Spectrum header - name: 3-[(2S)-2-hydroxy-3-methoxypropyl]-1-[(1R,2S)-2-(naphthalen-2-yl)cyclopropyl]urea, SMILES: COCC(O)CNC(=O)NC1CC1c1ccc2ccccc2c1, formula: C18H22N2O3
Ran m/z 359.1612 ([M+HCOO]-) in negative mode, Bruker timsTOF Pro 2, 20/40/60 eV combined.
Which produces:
mass: 115.0270, rel: 76
mass: 130.0506, rel: 999
mass: 313.1561, rel: 257
